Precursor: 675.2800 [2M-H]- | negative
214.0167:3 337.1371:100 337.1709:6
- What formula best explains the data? C17H20F2N2O3
- State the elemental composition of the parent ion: C34H39F4N4O6-
- Exercise: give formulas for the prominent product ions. 337.1371 C17H19F2N2O3-
- How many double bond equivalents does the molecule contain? 8
- Instrument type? Bruker timsTOF Pro 2
- CE: 40 eV
- Collision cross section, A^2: 245.6
